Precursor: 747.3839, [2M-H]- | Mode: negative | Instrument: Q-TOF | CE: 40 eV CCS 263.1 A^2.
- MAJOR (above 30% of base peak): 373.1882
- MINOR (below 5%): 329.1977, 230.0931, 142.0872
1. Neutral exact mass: 374.1954
2. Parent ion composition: C38H51N8O8-
3. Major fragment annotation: 373.1882 C19H25N4O4-; 329.1977 C18H25N4O2-
4. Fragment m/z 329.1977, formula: C18H25N4O2-
5. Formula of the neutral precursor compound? C19H26N4O4
6. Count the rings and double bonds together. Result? 9
7. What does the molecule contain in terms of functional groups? carboxylic acid, amide, pyridine, piperidine, pyrazole
8. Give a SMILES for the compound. Cc1nc2c(c(C)c1CCC(=O)N1CCCC(C(=O)O)C1C)c(=O)[nH]n2C
